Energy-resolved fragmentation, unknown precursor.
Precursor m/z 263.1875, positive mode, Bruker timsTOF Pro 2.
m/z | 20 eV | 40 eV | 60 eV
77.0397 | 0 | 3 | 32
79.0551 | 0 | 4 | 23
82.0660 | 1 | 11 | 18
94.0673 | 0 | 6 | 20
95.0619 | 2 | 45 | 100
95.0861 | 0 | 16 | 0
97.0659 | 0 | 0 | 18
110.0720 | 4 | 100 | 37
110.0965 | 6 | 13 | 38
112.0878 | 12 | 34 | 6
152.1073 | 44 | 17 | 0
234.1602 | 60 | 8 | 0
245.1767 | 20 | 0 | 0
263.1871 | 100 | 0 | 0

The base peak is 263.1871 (C14H23N4O+) when the collision energy is low and 95.0619 (C5H7N2+) when it is high.
Adduct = [M+H]+
Formula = C14H22N4O
Smiles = C1CNCCC1C1CC1C(=O)Nc1c(C)n[nH]c1C
